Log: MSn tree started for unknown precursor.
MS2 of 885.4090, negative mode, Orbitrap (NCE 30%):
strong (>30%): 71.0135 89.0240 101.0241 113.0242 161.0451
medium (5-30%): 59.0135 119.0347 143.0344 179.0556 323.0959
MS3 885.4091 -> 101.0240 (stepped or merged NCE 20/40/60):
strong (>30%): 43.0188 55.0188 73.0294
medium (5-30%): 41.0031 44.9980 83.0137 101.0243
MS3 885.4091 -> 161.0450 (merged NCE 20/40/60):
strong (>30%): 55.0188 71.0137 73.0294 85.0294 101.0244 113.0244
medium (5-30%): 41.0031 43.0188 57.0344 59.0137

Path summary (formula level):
C43H65O19- -(C39H60O16)-> C4H5O3-
C43H65O19- -(C37H56O14)-> C6H9O5-
ADDUCT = [M+HCOO]-
FORMULA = C42H64O17
NP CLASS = Terpenoids / Steroids / Cardenolides
SMILES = COC1CC(OC2CCC3(C)C(CCC45CCC(C6=CC(=O)OC6)C(C)(CCC43)C5=O)C2)OC(C)C1OC1OC(COC2OC(CO)C(O)C(O)C2O)C(O)C(O)C1O
